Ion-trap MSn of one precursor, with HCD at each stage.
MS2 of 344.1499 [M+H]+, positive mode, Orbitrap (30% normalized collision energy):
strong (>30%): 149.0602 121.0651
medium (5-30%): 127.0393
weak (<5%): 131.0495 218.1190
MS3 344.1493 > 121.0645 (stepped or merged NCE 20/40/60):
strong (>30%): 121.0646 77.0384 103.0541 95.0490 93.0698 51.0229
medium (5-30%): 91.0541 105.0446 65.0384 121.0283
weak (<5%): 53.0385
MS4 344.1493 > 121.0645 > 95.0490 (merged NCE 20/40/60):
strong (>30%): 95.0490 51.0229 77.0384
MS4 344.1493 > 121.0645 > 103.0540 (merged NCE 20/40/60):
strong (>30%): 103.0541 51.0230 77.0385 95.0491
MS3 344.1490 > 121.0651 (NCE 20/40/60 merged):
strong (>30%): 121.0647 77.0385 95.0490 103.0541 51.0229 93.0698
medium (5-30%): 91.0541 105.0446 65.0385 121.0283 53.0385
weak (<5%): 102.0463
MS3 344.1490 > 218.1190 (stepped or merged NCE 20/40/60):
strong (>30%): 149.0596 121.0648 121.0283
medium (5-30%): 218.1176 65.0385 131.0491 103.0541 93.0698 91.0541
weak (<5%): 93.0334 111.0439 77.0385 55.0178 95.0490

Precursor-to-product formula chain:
C19H22NO5+ -(C11H13NO4)-> C8H9O+ -(C2H2)-> C6H7O+
C19H22NO5+ -(C11H13NO4)-> C8H9O+ -(H2O)-> C8H7+
C19H22NO5+ -(C6H6O3)-> C13H16NO2+
Formula	C19H21NO5
Smiles	CCOc1ccccc1C(=O)N1CCC(Oc2cc(C)oc(=O)c2)C1
